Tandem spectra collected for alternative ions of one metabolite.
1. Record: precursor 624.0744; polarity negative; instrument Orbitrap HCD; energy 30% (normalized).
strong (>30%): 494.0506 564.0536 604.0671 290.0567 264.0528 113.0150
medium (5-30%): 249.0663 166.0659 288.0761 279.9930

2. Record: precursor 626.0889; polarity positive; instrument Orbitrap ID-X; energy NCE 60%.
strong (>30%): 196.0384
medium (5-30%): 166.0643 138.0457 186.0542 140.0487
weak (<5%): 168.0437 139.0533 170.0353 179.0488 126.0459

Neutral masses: 625.0817 from 624.0744 as [M-H]-, 625.0816 from 626.0889 as [M+H]+.
{"formula": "C26H17ClF9N3O3", "fragments": "from the [M+H]+ precursor, 166.0643 C12H8N+", "class": "Naphthalenecarboxylic acids and derivatives", "name": "Afoxolaner", "smiles": "O=C(CNC(=O)c1ccc(C2=NOC(c3cc(Cl)cc(C(F)(F)F)c3)(C(F)(F)F)C2)c2ccccc12)NCC(F)(F)F"}
